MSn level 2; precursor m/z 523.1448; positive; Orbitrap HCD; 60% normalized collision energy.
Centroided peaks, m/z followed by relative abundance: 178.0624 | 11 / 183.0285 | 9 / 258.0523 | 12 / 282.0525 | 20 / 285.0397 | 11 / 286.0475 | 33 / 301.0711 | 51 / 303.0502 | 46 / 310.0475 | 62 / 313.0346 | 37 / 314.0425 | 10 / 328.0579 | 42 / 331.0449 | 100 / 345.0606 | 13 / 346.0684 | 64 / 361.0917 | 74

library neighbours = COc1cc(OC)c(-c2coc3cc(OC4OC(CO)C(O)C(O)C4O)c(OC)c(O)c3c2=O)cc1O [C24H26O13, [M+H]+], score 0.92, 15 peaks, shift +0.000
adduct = [M+H]+
formula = C24H26O13
fragments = 361.0917 C18H17O8+; 346.0684 C17H14O8+; 331.0449 C16H11O8+; 310.0475 C17H10O6+; 301.0711 C16H13O6+
np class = Shikimates and Phenylpropanoids > Isoflavonoids > Isoflavones
groups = phenol, alcohol, methoxy, glycoside, benzene ring
smiles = COc1cc(-c2coc3cc(OC4OC(CO)C(O)C(O)C4O)c(OC)c(O)c3c2=O)cc(O)c1OC
name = Iridin
